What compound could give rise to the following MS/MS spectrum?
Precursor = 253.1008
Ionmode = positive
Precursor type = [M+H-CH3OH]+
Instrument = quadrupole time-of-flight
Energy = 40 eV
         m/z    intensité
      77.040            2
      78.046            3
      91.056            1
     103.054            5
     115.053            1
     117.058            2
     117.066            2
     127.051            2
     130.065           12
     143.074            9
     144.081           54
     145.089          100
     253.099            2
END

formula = C13H20N2O3S
smiles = COCCN1CCc2ccc(S(=O)(=O)N(C)C)cc21
name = 1-(2-methoxyethyl)-N,N-dimethyl-2,3-dihydro-1H-indole-6-sulfonamide
